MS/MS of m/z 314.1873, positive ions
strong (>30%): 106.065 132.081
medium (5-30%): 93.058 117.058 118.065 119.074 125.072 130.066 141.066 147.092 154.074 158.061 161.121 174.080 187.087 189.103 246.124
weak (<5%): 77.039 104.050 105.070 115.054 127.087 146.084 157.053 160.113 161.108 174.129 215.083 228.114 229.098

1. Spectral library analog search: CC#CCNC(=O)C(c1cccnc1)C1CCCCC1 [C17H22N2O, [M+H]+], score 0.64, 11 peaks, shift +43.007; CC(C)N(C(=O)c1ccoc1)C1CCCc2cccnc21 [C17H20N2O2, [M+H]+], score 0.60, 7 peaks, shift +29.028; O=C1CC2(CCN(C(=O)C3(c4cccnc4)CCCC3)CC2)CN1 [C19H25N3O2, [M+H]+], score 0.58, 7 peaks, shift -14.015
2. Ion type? [M+H]+
3. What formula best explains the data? C18H23N3O2
4. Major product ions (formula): 246.124 C13H16N3O2+, 161.121 C11H15N+, 141.066 C6H9N2O2+, 132.081 C9H10N+, 130.066 C9H8N+, 119.074 C8H9N+, 106.065 C7H8N+, 93.058 C6H7N+
5. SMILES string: Cn1c(CN(c2ccccc2)C2CCCC2)cc(=O)n(C)c1=O
6. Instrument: Bruker timsTOF Pro 2
7. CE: 40 eV
8. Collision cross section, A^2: 175.1
